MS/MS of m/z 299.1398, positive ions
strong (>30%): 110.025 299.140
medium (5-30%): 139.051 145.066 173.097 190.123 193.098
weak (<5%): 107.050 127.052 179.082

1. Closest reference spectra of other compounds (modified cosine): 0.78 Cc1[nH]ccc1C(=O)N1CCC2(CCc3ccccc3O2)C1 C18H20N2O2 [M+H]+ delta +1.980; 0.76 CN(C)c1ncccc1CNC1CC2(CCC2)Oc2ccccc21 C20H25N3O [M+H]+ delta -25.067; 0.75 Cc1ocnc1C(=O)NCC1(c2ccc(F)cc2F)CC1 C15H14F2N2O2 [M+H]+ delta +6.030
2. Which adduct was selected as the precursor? [M+H]+
3. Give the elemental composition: C17H18N2O3
4. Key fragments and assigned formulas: 193.098 C10H13N2O2+; 173.097 C12H13O+; 145.066 C10H9O+; 139.051 C6H7N2O2+; 110.025 C5H4NO2+
5. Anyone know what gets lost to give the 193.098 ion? C7H6O
6. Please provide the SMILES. Cc1ocnc1C(=O)N1CCC2(CCc3ccccc3O2)C1
7. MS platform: Bruker timsTOF Pro 2
8. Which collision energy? stepped 20/40/60 eV
9. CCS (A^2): 166.4
